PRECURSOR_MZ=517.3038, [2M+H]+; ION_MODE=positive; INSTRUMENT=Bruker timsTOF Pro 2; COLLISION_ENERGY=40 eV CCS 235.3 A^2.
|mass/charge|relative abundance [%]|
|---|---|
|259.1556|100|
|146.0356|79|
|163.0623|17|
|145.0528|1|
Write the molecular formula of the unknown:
C14H18N4O
Output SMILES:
n12cccnc1c(C(=O)NC1CCCCC1C)cn2
Q: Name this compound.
N-(2-methylcyclohexyl)pyrazolo[1,5-a]pyrimidine-3-carboxamide
